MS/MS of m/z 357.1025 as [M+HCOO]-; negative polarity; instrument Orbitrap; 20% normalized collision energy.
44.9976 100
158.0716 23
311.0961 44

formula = C16H16N4OS
rdbe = 11
groups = amide; pyridine; thiophene; pyrazole
smiles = Cc1cc(-c2cccnc2)nn1CCNC(=O)c1ccsc1
